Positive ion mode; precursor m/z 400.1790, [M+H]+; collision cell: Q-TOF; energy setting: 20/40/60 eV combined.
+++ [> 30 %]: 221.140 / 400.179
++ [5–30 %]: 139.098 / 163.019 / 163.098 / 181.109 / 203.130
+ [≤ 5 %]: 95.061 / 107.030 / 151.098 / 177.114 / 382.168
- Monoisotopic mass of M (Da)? 399.1707
- Formula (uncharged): C20H22FN5O3
- Main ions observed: 382.168 C20H21FN5O2+, 163.019 C9H4FO2+, 107.030 C7H4F+
- Suggested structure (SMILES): CN(C)c1cc(N2CC(O)CC2CNC(=O)c2coc3cc(F)ccc23)ncn1
